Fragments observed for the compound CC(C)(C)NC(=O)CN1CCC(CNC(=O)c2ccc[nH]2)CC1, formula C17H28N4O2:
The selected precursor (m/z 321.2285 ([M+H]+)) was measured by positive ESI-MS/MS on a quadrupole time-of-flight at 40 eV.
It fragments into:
>30%: [110.0967 [C7H12N+],127.1234 [C7H15N2+],155.1183 [C8H15N2O+],220.1448 [C12H18N3O+]]
5-30%: [84.0809 [C5H10N+],94.0289 [C5H4NO+],96.0813 [C6H10N+],153.1024 [C8H13N2O+],177.1029 [C10H13N2O+],211.1805 [C12H23N2O+]]
<5%: [82.0646 [C5H8N+],98.0964 [C6H12N+],172.1341,172.1461 [C8H18N3O+]]
